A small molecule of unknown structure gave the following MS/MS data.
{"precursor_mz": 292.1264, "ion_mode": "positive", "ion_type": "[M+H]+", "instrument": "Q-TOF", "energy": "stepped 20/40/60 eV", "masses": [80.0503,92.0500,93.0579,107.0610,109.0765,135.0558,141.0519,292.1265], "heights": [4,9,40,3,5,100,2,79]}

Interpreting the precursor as [M+H]+ gives M = 292.1264 - 1.0073, i.e. 291.1191 Da.
Formula: C15H15F2N3O, +2.8 ppm, RDBE 9 (one of 24 candidates at 10 ppm).
Assigned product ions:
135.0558 C7H7N2O+, loss of C8H9F2N
109.0765 C6H9N2+, loss of C9H7F2NO
92.0500 C6H6N+, loss of C9H10F2N2O
These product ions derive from O=C(NCCc1cccc(F)c1F)NCc1cccnc1, molecular formula C15H15F2N3O.
